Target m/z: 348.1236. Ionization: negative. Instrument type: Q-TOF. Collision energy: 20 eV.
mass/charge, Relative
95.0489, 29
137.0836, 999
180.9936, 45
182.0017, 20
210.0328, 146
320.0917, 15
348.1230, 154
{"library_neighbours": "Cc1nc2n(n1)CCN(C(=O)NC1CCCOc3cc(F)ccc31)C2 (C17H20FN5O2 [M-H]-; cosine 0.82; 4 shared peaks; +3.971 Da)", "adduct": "[M-H]-", "formula": "C16H20ClN5O2", "fragments": "210.0328 C10H9ClNO2-, 137.0836 C6H9N4-", "smiles": "CCOc1cc(Cl)ccc1CNC(=O)N1CCn2nc(C)nc2C1"}
